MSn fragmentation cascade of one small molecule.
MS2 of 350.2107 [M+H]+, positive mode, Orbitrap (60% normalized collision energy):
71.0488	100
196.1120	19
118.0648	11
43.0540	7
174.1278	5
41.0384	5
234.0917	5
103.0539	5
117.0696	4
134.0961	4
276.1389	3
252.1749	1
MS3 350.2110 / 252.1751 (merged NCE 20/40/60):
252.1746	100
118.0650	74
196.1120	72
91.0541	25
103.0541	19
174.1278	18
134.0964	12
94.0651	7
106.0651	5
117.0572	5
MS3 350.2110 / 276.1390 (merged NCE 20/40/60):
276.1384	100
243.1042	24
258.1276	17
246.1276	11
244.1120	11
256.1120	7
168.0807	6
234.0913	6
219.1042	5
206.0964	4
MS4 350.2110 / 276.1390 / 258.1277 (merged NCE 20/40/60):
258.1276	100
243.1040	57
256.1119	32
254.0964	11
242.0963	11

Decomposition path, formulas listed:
C23H28NO2+, minus C5H6O2 gives C18H22N+
C23H28NO2+, minus C4H10O gives C19H18NO+, minus H2O gives C19H16N+
- From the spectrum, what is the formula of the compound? C23H27NO2
- Translate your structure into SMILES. CC1(c2ccccc2)CC(C)(C)N(C(=O)C2CCCO2)c2ccccc21
